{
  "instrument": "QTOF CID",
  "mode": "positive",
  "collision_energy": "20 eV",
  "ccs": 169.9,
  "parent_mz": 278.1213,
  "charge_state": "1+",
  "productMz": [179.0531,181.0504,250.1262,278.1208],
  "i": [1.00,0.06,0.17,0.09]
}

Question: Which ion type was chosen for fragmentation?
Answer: [M+H-H2O]+
Question: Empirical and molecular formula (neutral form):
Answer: C15H21NO3S
Question: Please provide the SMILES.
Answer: CCSCc1ccc(C(=O)NCC(C)(C)C(=O)O)cc1
